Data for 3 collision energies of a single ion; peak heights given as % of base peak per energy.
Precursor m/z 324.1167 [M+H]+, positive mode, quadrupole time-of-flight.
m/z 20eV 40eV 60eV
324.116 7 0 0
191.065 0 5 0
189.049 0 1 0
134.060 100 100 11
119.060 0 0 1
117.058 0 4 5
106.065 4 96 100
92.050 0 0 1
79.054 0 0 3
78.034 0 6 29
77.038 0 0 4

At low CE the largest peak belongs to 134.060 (C8H8NO+); by high CE, 106.065 (C7H8N+) is largest.
fragments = 134.060 C8H8NO+, 106.065 C7H8N+, 78.034 C5H4N+
formula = C18H17N3OS
smiles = Cc1csc(-c2ccc(NC(=O)CCc3ccccn3)cc2)n1
name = N-[4-(4-methyl-1,3-thiazol-2-yl)phenyl]-3-(pyridin-2-yl)propanamide
